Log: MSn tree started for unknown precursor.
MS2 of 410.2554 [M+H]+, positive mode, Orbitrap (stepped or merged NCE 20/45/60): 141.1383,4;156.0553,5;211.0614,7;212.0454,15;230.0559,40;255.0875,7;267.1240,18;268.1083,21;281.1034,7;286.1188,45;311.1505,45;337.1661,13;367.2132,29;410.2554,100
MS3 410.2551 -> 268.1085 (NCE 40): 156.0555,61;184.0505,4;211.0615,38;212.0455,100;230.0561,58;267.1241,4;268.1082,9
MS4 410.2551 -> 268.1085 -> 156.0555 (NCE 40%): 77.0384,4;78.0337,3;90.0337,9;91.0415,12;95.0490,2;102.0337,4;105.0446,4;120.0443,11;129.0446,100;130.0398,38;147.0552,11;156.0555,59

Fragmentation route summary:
C23H32N5O2+ -(C8H18N2)-> C15H14N3O2+ -(C6H8O2)-> C9H6N3+
FORMULA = C23H31N5O2
SMILES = O=C(c1cc2c(=O)n(CC(C)C)c3ccccc3n2n1)N1CCN(CC(C)C)CC1
NAME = 5-(2-METHYLPROPYL)-2-[4-(2-METHYLPROPYL)PIPERAZINE-1-CARBONYL]-4H,5H-PYRAZOLO[1,5-A]QUINOXALIN-4-ONE
